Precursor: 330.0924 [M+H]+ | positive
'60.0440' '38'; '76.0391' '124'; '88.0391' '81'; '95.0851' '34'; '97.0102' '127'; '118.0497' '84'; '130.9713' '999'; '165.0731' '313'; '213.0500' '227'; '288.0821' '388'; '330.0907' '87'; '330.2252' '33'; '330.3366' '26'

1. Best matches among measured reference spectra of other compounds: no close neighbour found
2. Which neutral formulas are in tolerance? C21H12FNO2 (-0.3 ppm), C15H20ClNO3S (-0.4 ppm), C10H17F2N3O5S (-1.7 ppm), C12H18ClF2NO5 (+2.9 ppm), C9H15N9OS2 (+3.1 ppm); 33 CHNOPSFCl formulas within 5 ppm
3. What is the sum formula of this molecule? C15H20ClNO3S
4. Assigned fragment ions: 288.0821 C13H19ClNO2S+; 213.0500 C11H14ClS+; 165.0731 C10H13S+; 130.9713 C5H4ClS+; 76.0391 C2H6NO2+
5. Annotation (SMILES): Clc1ccc(C2(CN(CC(=O)O)C(C)=O)CCCCC2)s1
6. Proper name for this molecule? (acetyl{[1-(5-chloro-2-thienyl)cyclohexyl]methyl}amino)acetic acid
7. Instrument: Orbitrap ID-X
8. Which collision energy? NCE 15/20/60 merged
